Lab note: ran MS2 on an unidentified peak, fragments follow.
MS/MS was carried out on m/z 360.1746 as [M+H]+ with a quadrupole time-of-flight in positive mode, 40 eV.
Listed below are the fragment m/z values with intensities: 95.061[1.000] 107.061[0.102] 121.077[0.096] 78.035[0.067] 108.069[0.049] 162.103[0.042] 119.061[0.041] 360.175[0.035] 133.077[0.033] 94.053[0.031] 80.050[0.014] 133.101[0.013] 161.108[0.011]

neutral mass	359.1667
precursor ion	C19H26N3O2S+
fragments	162.103 C9H12N3+, 133.077 C8H9N2+, 121.077 C7H9N2+, 119.061 C7H7N2+, 108.069 C6H8N2+, 107.061 C6H7N2+, 95.061 C5H7N2+, 78.035 C5H4N+
formula	C19H25N3O2S
rdbe	9
groups	aniline nitrogen, sulfonamide, benzene ring, pyridine, piperazine
smiles	c1cc(S(=O)(=O)N2CCN(c3ccccn3)CC2)ccc1C(C)CC
name	1-[4-(butan-2-yl)benzenesulfonyl]-4-(pyridin-2-yl)piperazine
